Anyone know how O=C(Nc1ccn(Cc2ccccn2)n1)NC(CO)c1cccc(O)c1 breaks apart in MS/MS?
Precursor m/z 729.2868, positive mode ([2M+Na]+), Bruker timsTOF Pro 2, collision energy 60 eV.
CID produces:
- large [over 30%]: 376.1388 [C18H19N5NaO3+]
- small [up to 5%]: 194.1374	197.0706
Collision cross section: 256.8
